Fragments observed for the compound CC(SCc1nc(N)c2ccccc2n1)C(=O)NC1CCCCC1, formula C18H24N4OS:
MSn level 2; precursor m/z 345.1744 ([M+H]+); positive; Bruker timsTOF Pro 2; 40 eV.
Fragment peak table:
High (30-100%):
190.044
Mid (5-30%):
159.080,160.088,218.075
Low (0-5%):
104.017,129.045,143.061,173.017
Collision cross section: 185.2
